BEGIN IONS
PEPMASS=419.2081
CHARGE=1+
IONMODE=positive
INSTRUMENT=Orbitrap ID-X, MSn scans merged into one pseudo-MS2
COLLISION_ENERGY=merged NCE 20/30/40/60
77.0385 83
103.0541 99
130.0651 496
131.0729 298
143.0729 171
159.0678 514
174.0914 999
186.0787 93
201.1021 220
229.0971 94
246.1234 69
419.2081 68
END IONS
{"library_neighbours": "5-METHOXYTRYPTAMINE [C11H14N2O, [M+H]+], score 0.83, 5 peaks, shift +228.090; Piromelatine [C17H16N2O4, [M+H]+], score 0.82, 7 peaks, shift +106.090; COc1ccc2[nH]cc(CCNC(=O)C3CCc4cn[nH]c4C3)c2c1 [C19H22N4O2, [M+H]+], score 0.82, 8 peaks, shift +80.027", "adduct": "[M+H]+", "formula": "C24H26N4O3", "fragments": "174.0914 C11H12NO+; 159.0678 C10H9NO+; 130.0651 C9H8N+", "class": "Azoles / Pyrazoles", "smiles": "c1(-c2ccc(OC)cc2)n[nH]c(C)c1CC(=O)NCCc1c[nH]c2ccc(OC)cc12"}
